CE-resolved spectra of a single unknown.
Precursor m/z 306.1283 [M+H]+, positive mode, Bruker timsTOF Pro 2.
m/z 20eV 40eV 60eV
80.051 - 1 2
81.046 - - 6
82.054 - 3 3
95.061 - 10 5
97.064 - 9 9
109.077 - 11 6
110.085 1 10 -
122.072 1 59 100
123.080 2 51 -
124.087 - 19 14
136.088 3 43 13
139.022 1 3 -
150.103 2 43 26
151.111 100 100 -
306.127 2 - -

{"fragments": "150.103 C8H12N3+, 136.088 C7H10N3+, 124.087 C6H10N3+, 122.072 C6H8N3+", "formula": "C15H19N3O2S", "smiles": "c1cc(S(=O)Cc2nnc(C3CCC3)n2C)ccc1OC"}
